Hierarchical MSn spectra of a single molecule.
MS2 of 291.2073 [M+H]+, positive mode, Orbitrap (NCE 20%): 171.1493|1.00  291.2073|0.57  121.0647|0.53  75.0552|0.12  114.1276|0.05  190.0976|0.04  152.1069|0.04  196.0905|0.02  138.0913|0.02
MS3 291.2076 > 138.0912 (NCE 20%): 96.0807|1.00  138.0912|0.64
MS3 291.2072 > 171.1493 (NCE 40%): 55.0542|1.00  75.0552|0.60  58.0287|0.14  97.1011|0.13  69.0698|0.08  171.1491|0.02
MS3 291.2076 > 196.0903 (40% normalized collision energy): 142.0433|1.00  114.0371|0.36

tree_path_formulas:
C17H27N2O2+ -(C9H15NO)-> C8H12NO+
C17H27N2O2+ -(C8H8O)-> C9H19N2O+
formula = C17H26N2O2
smiles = CC(c1cccc(O)c1)N(C)C(=O)NC1CCCCCC1
